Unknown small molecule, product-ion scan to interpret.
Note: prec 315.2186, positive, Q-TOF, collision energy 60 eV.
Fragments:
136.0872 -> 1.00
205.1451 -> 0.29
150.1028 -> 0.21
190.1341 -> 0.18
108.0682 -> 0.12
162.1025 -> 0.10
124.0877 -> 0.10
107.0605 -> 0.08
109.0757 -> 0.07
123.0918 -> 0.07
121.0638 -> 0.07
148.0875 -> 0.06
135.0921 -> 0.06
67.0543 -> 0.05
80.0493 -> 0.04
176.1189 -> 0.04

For [M+H]+ the neutral molecule weighs 315.2186 - 1.0073 = 314.2113.
Elemental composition C18H26N4O (+2.1 ppm, RDBE 8), picked from 13 formulas within 10 ppm.
Interpreting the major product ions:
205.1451 C11H17N4+, loss of C7H10O
190.1341 C11H16N3+, loss of C7H11NO
162.1025 C9H12N3+, loss of C9H15NO
150.1028 C8H12N3+, loss of C10H15NO
136.0872 C7H10N3+, loss of C11H17NO
124.0877 C6H10N3+, loss of C12H17NO
109.0757 C6H9N2+, loss of C12H18N2O
108.0682 C6H8N2+, loss of C12H19N2O
107.0605 C6H7N2+, loss of C12H20N2O
Each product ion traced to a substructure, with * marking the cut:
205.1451 *NC1CCN(c2cc(CC)ncn2)CC1
190.1341 *C1CCN(c2cc(CC)ncn2)CC1
124.0877 *N(*)c1cc(CC)ncn1
109.0757 *c1cc(CC)ncn1
So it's n1cnc(N2CCC(NC(=O)CC3C=CCC3)CC2)cc1CC, which fits C18H26N4O.
